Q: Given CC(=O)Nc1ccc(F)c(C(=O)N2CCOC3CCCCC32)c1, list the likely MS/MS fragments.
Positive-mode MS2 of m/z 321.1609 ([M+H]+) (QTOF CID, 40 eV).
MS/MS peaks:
180.0461 1.000 "C9H7FNO2+", 110.0403 0.090 "C6H5FN+", 152.0511 0.080 "C8H7FNO+", 111.0244 0.066, 138.0353 0.061 "C7H5FNO+", 224.0727 0.047 "C11H11FNO3+", 83.0292 0.034, 139.0192 0.033, 223.0874 0.023 "C11H12FN2O2+", 81.0696 0.021 "C6H9+"
CCS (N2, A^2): 174.6
